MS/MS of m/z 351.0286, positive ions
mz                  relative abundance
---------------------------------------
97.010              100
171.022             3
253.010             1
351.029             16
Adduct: [M+H]+
Formula: C15H14N2O2S3
Fragments: 171.022 C6H7N2O2S+; 97.010 C5H5S+
Groups: sulfonamide; pyridine; thiophene
Smiles: O=S(=O)(c1cccs1)N(Cc1ccsc1)Cc1ccccn1
Instrument: Orbitrap ID-X
Collision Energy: NCE 20%
